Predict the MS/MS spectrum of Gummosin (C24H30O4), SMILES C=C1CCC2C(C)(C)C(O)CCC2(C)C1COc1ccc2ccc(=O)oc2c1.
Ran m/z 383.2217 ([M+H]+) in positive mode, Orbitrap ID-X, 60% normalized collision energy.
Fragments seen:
MAJOR [above 30% of base peak]:
163.0389
MODERATE [5-30%]:
67.0541,81.0696,91.0540,93.0695,95.0853,105.0696,107.0489,107.0853,119.0488,119.0852,133.1006
